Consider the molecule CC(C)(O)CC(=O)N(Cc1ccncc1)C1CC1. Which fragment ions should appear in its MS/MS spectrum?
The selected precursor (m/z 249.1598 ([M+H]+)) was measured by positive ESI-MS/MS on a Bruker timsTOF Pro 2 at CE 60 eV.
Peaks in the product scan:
**TALL, 30-100%** 93.057 [C6H7N+], 119.061 [C7H7N2+], 92.050 [C6H6N+], 106.065 [C7H8N+]
**MEDIUM, 5-30%** 80.049 [C5H6N+], 79.042 [C5H5N+], 133.077 [C8H9N2+], 120.081 [C8H10N+], 65.039 [C5H5+], 78.034 [C5H4N+], 67.041 [C4H5N+], 107.061 [C6H7N2+]
CCS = 159.7
